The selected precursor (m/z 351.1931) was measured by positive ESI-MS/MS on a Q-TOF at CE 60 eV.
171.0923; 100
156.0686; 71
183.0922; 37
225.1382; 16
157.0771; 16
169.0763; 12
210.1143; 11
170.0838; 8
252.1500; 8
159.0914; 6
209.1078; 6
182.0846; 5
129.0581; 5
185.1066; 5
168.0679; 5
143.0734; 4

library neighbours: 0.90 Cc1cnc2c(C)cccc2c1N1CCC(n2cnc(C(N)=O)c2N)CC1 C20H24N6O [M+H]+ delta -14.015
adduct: [M+H]+
candidate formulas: C19H22N6O (+0.9 ppm), C11H26F4N6S (-5.0 ppm), C18H29ClF2O2 (+9.7 ppm); 44 CHNOPSFCl formulas within 10 ppm
formula: C19H22N6O
smiles: Cc1ccc2nccc(N3CCC(n4cnc(C(N)=O)c4N)CC3)c2c1
